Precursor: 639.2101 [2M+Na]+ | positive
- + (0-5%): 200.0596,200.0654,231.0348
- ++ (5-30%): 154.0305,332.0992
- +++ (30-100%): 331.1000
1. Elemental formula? C14H17FN4OS
2. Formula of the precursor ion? C28H34F2N8NaO2S2+
3. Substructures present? amide, thioether, benzene ring, aryl fluoride
4. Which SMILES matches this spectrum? CCCNC(=O)CSc1nnc(-c2ccccc2F)n1C
5. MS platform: Bruker timsTOF Pro 2
6. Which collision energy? 60 eV
7. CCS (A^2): 243.2
